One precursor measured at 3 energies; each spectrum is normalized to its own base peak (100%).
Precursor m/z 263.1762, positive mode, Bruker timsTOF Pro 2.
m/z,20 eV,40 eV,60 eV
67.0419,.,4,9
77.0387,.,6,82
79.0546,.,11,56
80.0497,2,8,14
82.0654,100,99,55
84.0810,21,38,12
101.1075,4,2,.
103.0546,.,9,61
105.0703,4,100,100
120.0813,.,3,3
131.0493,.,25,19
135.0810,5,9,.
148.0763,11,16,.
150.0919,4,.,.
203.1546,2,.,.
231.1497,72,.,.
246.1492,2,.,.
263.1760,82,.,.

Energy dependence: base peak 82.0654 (C5H8N+) at low CE -> 105.0703 (C8H9+) at high CE.
{"adduct": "[M+H]+", "fragments": "231.1497 C14H19N2O+; 148.0763 C9H10NO+; 131.0493 C9H7O+; 105.0703 C8H9+; 103.0546 C8H7+; 84.0810 C5H10N+; 82.0654 C5H8N+; 80.0497 C5H6N+", "formula": "C15H22N2O2", "smiles": "c1ccc(CC(=O)NC2CCNCC2)cc1COC"}
